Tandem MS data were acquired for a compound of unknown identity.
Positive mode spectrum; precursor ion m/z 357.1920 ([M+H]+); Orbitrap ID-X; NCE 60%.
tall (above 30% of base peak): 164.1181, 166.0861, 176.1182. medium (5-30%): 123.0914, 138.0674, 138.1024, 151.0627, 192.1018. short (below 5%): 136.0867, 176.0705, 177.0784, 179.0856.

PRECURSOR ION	C19H25N4O3+
FORMULA	C19H24N4O3
GROUPS	lactam; methoxy; aniline nitrogen; benzene ring; pyrimidine
SMILES	COc1cc(OC)cc(N2CCC(N(C)c3nc(C)cc(C)n3)C2=O)c1
